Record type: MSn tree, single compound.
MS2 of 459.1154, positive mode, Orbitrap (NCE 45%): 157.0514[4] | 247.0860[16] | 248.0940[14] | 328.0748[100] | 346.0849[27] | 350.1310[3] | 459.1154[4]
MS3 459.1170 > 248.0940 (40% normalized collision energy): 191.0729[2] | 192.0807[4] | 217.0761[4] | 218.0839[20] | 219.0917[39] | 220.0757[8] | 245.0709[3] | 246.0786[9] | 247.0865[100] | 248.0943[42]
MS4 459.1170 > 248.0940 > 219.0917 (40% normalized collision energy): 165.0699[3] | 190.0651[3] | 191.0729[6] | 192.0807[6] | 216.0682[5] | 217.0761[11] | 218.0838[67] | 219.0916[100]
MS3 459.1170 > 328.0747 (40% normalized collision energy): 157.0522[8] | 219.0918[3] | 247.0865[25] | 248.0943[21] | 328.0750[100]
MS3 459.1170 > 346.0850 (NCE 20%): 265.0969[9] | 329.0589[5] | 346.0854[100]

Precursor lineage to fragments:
C21H23N4O4S2+ -(C5H9NOS)-> C16H14N3O3S+
1. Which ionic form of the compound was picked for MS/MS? [M+H]+
2. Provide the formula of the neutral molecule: C21H22N4O4S2
3. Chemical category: Organoheterocyclic compounds > Quinolines and derivatives > Quinoline carboxamides
4. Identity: 4-{[8-METHOXY-2-(THIOMORPHOLINE-4-CARBONYL)QUINOLIN-4-YL]AMINO}BENZENE-1-SULFONAMIDE
5. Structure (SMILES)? COc1cccc2c(Nc3ccc(S(N)(=O)=O)cc3)cc(C(=O)N3CCSCC3)nc12
